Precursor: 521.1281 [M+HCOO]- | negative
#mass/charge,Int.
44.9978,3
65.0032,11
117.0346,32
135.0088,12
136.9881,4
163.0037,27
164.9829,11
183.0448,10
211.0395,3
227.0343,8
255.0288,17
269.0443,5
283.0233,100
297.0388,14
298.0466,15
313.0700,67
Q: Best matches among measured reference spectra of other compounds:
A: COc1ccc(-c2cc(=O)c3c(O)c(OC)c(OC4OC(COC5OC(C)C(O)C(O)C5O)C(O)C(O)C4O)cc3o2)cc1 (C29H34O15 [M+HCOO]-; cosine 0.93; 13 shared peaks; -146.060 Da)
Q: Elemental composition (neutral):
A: C23H24O11
Q: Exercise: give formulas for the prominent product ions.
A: 313.0700 C17H13O6-, 298.0466 C16H10O6-, 297.0388 C16H9O6-, 269.0443 C15H9O5-, 117.0346 C8H5O-, 65.0032 C4HO-, 44.9978 CHO2-
Q: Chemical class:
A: Phenylpropanoids and polyketides > Flavonoids > Flavonoid glycosides
Q: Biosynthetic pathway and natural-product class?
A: Shikimates and Phenylpropanoids > Flavonoids
Q: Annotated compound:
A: Cirsimarin
Q: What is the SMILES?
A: COc1cc2oc(-c3ccc(OC4OC(CO)C(O)C(O)C4O)cc3)cc(=O)c2c(O)c1OC
Q: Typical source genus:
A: Cirsium
Q: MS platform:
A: Orbitrap ID-X, MSn scans merged into one pseudo-MS2
Q: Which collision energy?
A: NCE 15/20/40/60 merged
